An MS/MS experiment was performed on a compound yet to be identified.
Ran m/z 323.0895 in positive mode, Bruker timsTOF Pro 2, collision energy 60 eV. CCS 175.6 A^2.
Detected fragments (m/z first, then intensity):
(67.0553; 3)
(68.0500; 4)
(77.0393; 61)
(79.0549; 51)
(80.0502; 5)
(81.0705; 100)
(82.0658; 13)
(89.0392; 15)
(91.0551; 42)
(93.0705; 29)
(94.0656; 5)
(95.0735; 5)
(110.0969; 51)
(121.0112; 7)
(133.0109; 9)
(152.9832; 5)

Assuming [M+H]+, what neutral mass results? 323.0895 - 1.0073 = 322.0822 Da.
Accurate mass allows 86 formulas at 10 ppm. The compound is C15H18N2O2S2 (+3.9 ppm, 8 rings plus double bonds).
Identify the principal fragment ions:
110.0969 C7H12N+, loss of C8H7NO2S2
91.0551 C7H7+, loss of C8H12N2O2S2
81.0705 C6H9+, loss of C9H10N2O2S2
79.0549 C6H7+, loss of C9H12N2O2S2
77.0393 C6H5+, loss of C9H14N2O2S2; phenyl
Annotation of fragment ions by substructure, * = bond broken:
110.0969 *C12CCCC1CNC2
Our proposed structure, c1ccc2cc(S(=O)(=O)NC34CCCC3CNC4)sc2c1, matches the formula C15H18N2O2S2.
